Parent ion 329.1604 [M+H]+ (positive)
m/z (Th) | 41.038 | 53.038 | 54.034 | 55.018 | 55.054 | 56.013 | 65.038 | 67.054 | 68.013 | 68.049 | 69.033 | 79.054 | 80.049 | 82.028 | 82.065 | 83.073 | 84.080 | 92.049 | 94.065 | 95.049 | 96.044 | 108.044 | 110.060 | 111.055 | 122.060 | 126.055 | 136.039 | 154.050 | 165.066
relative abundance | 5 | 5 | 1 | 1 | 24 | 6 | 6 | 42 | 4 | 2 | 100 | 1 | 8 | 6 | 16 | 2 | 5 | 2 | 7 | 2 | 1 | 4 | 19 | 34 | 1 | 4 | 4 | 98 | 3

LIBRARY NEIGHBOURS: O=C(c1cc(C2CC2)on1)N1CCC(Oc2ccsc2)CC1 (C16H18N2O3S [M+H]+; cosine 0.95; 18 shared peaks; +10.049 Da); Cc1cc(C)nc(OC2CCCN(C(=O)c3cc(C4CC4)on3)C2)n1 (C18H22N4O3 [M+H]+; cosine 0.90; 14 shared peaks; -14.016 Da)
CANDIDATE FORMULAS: C17H20N4O3 (-1.3 ppm), C11H21N8O2P (+1.9 ppm), C9H22ClFN8O2 (-2.1 ppm); 24 CHNOPSFCl formulas within 5 ppm
FORMULA: C17H20N4O3
FRAGMENTS: 111.055 C5H7N2O+, 69.033 C4H5O+, 67.054 C5H7+
DIAGNOSTIC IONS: 84.080 = tetrahydropyridinium (piperidine type)
SMILES: Cc1ccc(OC2CCN(C(=O)c3cc(C4CC4)on3)CC2)nn1
INSTRUMENT: Orbitrap ID-X
COLLISION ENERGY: NCE 60%
